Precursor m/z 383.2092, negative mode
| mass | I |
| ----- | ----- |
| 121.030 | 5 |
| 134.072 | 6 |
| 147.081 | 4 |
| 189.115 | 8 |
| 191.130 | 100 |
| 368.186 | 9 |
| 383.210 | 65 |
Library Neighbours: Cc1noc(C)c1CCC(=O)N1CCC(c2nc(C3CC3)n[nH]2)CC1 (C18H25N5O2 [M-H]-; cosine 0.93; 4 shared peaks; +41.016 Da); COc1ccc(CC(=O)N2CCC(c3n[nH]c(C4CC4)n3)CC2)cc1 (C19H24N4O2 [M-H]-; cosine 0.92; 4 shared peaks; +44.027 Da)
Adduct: [M-H]-
Candidate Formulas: C21H28N4O3 (+0.9 ppm), C19H33N2O4P (-3.4 ppm), C17H36O7S (-4.4 ppm), C11H26F6N8 (-5.2 ppm); 57 CHNOPSFCl formulas within 10 ppm
Formula: C21H28N4O3
Fragments: 368.186 C20H24N4O3-; 191.130 C10H15N4-; 189.115 C10H13N4-; 134.072 C7H8N3-; 121.030 C7H5O2-
Rdbe: 10
Name: 1-[4-(5-cyclopropyl-1H-1,2,4-triazol-3-yl)piperidin-1-yl]-3-(2,5-dimethoxyphenyl)propan-1-one
Smiles: COc1ccc(OC)c(CCC(=O)N2CCC(c3n[nH]c(C4CC4)n3)CC2)c1
Instrument: Bruker timsTOF Pro 2
Collision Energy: stepped 20/40/60 eV
Ccs: 193.0
